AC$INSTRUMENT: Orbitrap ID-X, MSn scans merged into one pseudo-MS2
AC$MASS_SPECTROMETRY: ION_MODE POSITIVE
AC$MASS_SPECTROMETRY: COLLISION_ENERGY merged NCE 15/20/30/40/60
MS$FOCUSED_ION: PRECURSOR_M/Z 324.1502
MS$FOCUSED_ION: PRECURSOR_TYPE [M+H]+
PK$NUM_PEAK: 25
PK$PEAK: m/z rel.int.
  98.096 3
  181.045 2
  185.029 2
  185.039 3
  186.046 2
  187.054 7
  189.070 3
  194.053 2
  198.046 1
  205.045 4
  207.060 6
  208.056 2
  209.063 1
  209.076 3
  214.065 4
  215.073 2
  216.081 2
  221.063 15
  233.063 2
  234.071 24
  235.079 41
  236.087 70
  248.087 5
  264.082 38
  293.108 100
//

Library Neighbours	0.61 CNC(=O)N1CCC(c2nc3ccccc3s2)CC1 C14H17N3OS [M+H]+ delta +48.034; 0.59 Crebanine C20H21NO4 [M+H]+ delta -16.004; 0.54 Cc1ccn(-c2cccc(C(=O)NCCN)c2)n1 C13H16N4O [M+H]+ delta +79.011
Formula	C19H18FN3O
Fragments	293.108 C18H14FN2O+, 264.082 C17H11FNO+, 248.087 C17H11FN+, 236.087 C16H11FN+, 235.079 C16H10FN+, 234.071 C16H9FN+, 221.063 C15H8FN+, 207.060 C15H8F+
Class	Indoles
Smiles	CNCc1ccc(-c2[nH]c3cc(F)cc4c3c2CCNC4=O)cc1
Name	Rucaparib
